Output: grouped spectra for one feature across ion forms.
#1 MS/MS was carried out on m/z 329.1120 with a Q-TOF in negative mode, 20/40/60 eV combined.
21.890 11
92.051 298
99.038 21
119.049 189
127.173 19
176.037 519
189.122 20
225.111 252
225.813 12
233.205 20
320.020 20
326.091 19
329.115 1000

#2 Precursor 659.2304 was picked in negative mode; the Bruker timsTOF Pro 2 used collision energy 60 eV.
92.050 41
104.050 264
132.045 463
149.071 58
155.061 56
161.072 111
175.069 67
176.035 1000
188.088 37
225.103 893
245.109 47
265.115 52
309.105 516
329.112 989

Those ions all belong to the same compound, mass 330.1193 from 329.1120 as [M-H]-, 330.1188 from 659.2304 as [2M-H]-.
{"formula": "C15H17F3N2O3", "fragments": "from the [2M-H]- precursor, 329.112 C15H16F3N2O3-, 225.103 C14H13N2O-, 176.035 C9H6NO3-, 132.045 C8H6NO-, 104.050 C7H6N-", "smiles": "c1ccc(CNC(=O)N2CCCC(C(F)(F)F)C2)cc1C(=O)O"}
